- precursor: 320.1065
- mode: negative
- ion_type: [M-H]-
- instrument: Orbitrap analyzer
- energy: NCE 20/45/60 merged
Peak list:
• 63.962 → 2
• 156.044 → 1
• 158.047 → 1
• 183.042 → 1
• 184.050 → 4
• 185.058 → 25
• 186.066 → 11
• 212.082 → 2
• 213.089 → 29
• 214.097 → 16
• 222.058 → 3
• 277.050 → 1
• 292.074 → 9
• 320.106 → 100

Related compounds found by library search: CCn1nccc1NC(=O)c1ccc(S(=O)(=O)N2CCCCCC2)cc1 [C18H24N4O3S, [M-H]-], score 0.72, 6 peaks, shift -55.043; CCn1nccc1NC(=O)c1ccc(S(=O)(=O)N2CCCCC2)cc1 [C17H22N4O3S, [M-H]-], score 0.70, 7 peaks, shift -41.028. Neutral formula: C15H19N3O3S. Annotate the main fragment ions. 292.074 C13H14N3O3S-; 214.097 C12H12N3O-; 213.089 C12H11N3O-; 186.066 C10H8N3O-; 185.058 C10H7N3O-; 184.050 C10H6N3O-. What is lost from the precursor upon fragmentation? C2H4 (ethylene) to 292.074. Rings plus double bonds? 8. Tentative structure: c1(-c2ccc(OCC)nn2)cccc(NS(=O)(=O)CCC)c1.
